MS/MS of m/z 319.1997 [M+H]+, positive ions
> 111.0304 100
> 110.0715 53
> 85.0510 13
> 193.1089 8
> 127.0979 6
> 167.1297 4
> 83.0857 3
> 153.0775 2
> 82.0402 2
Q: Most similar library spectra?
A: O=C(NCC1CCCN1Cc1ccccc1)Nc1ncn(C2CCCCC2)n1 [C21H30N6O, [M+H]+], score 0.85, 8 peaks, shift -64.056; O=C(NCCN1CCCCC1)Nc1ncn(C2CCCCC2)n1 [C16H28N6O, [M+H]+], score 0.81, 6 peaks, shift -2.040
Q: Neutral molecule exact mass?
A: 318.1917
Q: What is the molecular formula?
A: C14H22N8O
Q: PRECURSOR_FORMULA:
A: C14H23N8O+
Q: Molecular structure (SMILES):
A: O=C(NCCCc1nc[nH]n1)Nc1ncn(C2CCCCC2)n1
Q: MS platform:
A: Bruker timsTOF Pro 2
Q: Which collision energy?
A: 40 eV
Q: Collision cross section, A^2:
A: 185.7
